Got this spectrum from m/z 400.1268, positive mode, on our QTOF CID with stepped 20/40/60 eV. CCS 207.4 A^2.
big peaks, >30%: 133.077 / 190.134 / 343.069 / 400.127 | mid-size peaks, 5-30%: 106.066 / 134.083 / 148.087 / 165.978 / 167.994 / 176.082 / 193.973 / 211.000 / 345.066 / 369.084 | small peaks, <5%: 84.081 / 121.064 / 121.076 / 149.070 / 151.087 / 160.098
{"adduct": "[M+H]+", "formula": "C19H21N5OS2", "groups": "amide; tertiary amine; aniline nitrogen; pyridine; piperazine; thiophene; thiazole", "smiles": "c1(C(=O)NCc2ccc(N3CCN(C)CC3)nc2)cnc(-c2ccsc2)s1"}
